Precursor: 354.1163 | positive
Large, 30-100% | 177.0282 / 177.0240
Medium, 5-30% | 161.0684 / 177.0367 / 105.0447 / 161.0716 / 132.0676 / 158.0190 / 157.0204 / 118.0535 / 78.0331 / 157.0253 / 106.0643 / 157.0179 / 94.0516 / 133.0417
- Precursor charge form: [M+H]+
- What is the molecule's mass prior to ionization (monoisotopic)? 353.1100
- Candidate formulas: C14H18F3NO6 (+1.1 ppm), C15H14F3N5O2 (-2.7 ppm), C11H18F2N5O4P (+7.3 ppm), C17H15N5O4 (-9.6 ppm); 84 CHNOPSFCl formulas within 10 ppm
- Identify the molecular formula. C15H14F3N5O2
- Major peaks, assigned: 177.0282 C6H4F3N2O+, 157.0204 C6H3F2N2O+, 105.0447 C6H5N2+, 78.0331 C5H4N+
- Tentative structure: O=C(Nc1ccc(N2CCCC2=O)cn1)c1cnn(CC(F)(F)F)c1
- MS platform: Bruker timsTOF Pro 2
- Collision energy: 60 eV
- CCS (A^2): 183.1
